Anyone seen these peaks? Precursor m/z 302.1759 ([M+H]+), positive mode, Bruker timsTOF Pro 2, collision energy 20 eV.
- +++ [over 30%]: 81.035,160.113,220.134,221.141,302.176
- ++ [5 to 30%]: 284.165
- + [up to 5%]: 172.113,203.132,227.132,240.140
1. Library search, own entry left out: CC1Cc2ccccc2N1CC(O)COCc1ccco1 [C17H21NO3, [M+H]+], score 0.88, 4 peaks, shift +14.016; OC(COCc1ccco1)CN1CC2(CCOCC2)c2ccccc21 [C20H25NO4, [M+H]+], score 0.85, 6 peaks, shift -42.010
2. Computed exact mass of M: 301.1678
3. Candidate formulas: C10H25ClFN5O2 (+1.8 ppm), C18H23NO3 (+2.8 ppm), C12H24N5O2P (+6.2 ppm), C11H20FN7O2 (+7.9 ppm), C15H27NO3S (-8.4 ppm); 17 CHNOPSFCl formulas within 10 ppm
4. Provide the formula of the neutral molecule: C18H23NO3
5. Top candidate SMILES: OC(COCc1ccco1)CN1CCCCc2ccccc21
